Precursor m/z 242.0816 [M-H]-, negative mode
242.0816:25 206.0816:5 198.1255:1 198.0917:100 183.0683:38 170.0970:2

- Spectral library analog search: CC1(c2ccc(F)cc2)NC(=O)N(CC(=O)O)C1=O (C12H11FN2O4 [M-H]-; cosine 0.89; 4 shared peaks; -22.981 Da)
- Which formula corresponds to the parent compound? C14H13NO3
- Product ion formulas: 198.0917 C13H12NO-; 183.0683 C12H9NO-
- Putative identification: 2,4-dimethyl-6-oxo-1-phenyl-1,6-dihydropyridine-3-carboxylic acid
- Identify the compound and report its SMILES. Cc1cc(=O)n(-c2ccccc2)c(C)c1C(=O)O
- Which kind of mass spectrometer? Orbitrap ID-X
- Which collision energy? 15% (normalized)
